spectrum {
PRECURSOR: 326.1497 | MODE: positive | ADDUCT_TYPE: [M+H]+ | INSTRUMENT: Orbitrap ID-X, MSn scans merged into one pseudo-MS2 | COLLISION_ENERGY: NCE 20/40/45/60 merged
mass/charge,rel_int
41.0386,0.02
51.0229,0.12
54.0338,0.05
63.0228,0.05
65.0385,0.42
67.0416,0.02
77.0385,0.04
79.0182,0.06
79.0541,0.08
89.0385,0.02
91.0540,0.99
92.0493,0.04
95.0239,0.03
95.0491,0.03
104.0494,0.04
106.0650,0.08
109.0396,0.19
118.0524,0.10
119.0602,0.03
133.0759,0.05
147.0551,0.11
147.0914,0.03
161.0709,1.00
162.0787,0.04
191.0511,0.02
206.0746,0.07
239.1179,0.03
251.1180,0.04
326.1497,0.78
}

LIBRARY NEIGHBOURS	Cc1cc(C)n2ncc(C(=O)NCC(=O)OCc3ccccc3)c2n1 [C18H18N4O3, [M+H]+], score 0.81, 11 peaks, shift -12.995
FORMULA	C18H19N3O3
FRAGMENTS	161.0709 C9H9N2O+; 147.0551 C8H7N2O+; 118.0524 C7H6N2+; 91.0540 C7H7+; 79.0541 C6H7+; 79.0182 C5H3O+; 65.0385 C5H5+; 51.0229 C4H3+
DIAGNOSTIC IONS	91.0540 = benzyl/tropylium
SMILES	Cn1nccc1-c1ccc(CNC(=O)COCc2ccccc2)o1
